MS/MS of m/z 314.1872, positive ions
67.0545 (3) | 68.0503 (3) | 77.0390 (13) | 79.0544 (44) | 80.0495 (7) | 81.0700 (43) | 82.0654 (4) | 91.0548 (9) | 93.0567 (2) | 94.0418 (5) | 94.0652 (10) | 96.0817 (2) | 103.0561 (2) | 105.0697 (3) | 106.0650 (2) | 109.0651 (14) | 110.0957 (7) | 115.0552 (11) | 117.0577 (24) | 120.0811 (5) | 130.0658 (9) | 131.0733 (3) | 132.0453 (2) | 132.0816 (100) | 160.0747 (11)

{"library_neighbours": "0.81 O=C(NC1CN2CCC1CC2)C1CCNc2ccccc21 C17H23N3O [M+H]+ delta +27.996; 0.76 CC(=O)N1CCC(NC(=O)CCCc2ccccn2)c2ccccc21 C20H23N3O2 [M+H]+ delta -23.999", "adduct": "[M+H]+", "formula": "C18H23N3O2", "fragments": "132.0816 C9H10N+, 117.0577 C8H7N+, 109.0651 C7H9O+, 81.0700 C6H9+, 79.0544 C6H7+", "groups": "amide, secondary amine, benzene ring, piperidine", "smiles": "NC(=O)C1Cc2ccccc2N(C(=O)C2CC23CCNCC3)C1", "instrument": "Bruker timsTOF Pro 2", "collision_energy": "60 eV", "ccs": "169.5"}
